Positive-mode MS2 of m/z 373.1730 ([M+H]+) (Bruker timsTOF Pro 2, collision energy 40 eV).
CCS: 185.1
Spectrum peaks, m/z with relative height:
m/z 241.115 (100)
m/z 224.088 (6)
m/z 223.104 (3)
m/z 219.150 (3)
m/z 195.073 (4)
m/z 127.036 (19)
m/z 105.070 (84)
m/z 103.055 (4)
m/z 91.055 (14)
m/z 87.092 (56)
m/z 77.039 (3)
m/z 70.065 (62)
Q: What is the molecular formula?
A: C21H22F2N2O2
Q: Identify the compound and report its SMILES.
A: O=C(Cc1cccc(F)c1F)NC1CCN(C(=O)CCc2ccccc2)C1
